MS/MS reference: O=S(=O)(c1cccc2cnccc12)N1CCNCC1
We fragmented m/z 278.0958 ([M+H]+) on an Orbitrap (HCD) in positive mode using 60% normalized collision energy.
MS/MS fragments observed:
42.034|2 "C2H4N+"
44.049|35 "C2H6N+"
56.049|7 "C3H6N+"
57.057|16 "C3H7N+"
85.076|100 "C4H9N2+"
86.084|12 "C4H10N2+"
129.057|7 "C9H7N+"
130.065|5 "C9H8N+"
146.060|9
